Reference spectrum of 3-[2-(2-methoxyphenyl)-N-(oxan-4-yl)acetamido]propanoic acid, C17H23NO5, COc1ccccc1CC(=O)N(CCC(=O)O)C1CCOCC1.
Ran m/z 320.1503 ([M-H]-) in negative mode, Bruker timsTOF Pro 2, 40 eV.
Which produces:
major, > 30 %: m/z 172.0971 [C8H14NO3-]
moderate, 5–30 %: m/z 100.0750 [C5H10NO-] 106.0432 [C7H6O-]
